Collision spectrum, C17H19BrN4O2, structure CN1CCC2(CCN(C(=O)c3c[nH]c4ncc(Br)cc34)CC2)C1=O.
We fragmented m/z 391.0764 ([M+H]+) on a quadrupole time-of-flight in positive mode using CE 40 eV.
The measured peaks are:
96.0810 35
139.0866 23
152.1080 25
167.1183 293
169.1343 999
195.1129 25
222.9508 583
CCS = 184.5
